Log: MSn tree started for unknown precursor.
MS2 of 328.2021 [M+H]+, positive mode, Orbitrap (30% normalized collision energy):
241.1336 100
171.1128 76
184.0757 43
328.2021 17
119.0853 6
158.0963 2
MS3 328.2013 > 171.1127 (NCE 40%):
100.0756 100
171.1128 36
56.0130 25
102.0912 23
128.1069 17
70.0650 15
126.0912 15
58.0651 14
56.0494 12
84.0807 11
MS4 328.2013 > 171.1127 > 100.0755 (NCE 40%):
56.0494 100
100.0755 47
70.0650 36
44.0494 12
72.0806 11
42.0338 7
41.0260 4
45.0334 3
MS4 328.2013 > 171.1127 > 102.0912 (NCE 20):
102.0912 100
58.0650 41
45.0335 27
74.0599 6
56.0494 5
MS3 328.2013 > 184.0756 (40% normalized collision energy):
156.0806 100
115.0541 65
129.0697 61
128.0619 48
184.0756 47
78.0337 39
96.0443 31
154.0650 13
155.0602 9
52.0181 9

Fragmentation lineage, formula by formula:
C19H26N3O2+ -(C11H11N)-> C8H15N2O2+ -(C3H5NO)-> C5H10NO+
C19H26N3O2+ -(C11H11N)-> C8H15N2O2+ -(C3H3NO)-> C5H12NO+
C19H26N3O2+ -(C7H16N2O)-> C12H10NO+
1. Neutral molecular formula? C19H25N3O2
2. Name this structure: 1-METHYL-N-[3-(MORPHOLIN-4-YL)PROPYL]-4-PHENYL-1H-PYRROLE-2-CARBOXAMIDE
3. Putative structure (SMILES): c1(-c2ccccc2)cc(C(=O)NCCCN2CCOCC2)n(C)c1
